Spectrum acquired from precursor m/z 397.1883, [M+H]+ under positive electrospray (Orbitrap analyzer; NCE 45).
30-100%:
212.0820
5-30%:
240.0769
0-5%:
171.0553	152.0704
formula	C21H24N4O4
precursor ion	C21H25N4O4+
smiles	CCOC(=O)C1CCCN(C(=O)Cn2ccc3ccc(-c4nnc(C)o4)cc32)C1
name	ETHYL 1-{2-[6-(5-METHYL-1,3,4-OXADIAZOL-2-YL)-1H-INDOL-1-YL]ACETYL}PIPERIDINE-3-CARBOXYLATE
